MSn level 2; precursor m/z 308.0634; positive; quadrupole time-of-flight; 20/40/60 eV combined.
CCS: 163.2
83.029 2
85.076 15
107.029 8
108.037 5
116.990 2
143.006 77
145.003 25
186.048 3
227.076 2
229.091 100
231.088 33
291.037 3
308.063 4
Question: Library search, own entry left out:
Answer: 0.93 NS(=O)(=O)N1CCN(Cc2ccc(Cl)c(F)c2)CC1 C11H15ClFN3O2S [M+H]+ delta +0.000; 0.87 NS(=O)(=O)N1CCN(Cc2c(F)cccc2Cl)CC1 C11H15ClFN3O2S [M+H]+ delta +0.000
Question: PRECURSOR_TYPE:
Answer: [M+H]+
Question: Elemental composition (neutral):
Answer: C11H15ClFN3O2S
Question: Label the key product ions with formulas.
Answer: 229.091 C11H15ClFN2+, 143.006 C7H5ClF+, 108.037 C7H5F+, 107.029 C7H4F+, 85.076 C4H9N2+
Question: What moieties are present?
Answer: tertiary amine, sulfonamide, benzene ring, piperazine, aryl fluoride, aryl chloride
Question: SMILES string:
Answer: N1(S(N)(=O)=O)CCN(Cc2cc(F)ccc2Cl)CC1
